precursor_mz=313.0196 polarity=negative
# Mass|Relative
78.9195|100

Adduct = [M-H]-
Neutral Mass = 314.0266
Formula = C12H15BrN2O3
Fragments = 78.9195 Br-
Smiles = Brc1cnccc1C(=O)NC(CC(C)C)C(=O)O
Instrument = Bruker timsTOF Pro 2
Collision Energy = 60 eV
Ccs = 164.6
